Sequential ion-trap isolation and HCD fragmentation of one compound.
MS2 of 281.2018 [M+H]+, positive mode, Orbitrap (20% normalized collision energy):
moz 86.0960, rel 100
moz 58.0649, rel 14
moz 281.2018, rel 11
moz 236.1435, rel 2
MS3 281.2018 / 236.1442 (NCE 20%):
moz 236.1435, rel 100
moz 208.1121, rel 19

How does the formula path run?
C19H25N2+, minus C2H7N gives C17H18N+
Formula	C19H24N2
Name	imipramine
Smiles	CN(C)CCCN1c2ccccc2CCc2ccccc21
